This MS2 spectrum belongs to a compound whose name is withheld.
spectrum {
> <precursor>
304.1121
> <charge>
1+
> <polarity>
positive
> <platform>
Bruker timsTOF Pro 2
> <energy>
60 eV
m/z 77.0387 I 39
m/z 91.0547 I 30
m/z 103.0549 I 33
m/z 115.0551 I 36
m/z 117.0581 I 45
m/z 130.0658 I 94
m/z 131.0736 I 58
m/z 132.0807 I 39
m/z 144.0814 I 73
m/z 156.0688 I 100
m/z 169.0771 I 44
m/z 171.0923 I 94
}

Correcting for [M+H]+, the parent compound comes out at 304.1121 - 1.0073 = 303.1048 Da.
Formula: C15H17N3O2S, +2.2 ppm, RDBE 9 (one of 44 candidates at 10 ppm).
Peak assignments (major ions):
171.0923 C11H11N2+, loss of C4H7NO2S
169.0771 C11H9N2+, loss of C4H9NO2S
156.0688 C10H8N2+, loss of C5H10NO2S
103.0549 C8H7+, loss of C7H11N3O2S
91.0547 C7H7+, loss of C8H11N3O2S
77.0387 C6H5+, loss of C9H13N3O2S; phenyl
Annotated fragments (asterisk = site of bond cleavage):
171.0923 *c1nccn1-c1cccc(C)c1C
169.0771 *c1nccn1-c1cccc(C)c1C
103.0549 *c1cccc(C)c1C
Note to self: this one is c1(-n2ccnc2S(=O)(=O)CCCC#N)cccc(C)c1C, C15H17N3O2S.
A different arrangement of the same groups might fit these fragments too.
